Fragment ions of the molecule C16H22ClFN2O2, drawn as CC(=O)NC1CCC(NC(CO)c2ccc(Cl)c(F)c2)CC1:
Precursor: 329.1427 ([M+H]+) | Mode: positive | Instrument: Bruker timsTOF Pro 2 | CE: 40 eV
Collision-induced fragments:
- intense (>30%): 81.0704,98.0970,109.0453,125.0157,140.1074,155.0063
- moderate (5-30%): 79.0547,120.0374,137.0403,138.0477,153.0106,173.0169
